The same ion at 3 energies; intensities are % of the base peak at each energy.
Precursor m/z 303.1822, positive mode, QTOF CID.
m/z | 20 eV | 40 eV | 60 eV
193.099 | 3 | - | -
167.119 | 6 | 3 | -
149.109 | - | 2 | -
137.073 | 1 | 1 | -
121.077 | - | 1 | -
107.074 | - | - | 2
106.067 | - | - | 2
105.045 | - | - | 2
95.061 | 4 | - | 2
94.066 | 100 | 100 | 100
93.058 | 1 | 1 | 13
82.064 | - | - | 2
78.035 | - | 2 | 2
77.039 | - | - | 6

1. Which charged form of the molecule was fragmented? [M+H]+
2. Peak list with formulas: 94.066 C6H8N+; 93.058 C6H7N+
3. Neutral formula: C16H22N4O2
4. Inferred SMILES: Cn1cc(C2OCCCC2C(=O)NCc2cccn2C)cn1
